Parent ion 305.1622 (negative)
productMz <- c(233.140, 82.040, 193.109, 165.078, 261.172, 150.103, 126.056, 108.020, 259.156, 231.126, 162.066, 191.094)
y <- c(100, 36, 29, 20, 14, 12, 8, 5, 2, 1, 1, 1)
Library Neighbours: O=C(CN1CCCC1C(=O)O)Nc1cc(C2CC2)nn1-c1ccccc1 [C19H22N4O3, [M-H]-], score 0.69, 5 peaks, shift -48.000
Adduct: [M-H]-
Neutral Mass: 306.1692
Formula: C15H22N4O3
Rdbe: 7
Smiles: O=C(CN1CCCC1C(=O)O)Nc1ccnn1C1CCCC1
Instrument: Bruker timsTOF Pro 2
Collision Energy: 40 eV
Ccs: 173.7
